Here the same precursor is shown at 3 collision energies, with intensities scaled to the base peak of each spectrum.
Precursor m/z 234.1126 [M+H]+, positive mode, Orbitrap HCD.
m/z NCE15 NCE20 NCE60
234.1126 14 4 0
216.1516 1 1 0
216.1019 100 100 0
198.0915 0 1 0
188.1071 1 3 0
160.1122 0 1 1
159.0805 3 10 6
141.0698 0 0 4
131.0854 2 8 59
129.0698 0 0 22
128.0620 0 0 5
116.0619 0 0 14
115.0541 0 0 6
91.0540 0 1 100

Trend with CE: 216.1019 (C13H14NO2+) dominant early, 91.0540 (C7H7+) dominant late.
{"formula": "C13H15NO3", "smiles": "CN1CCC(Cc2ccccc2)(C(=O)O)C1=O"}
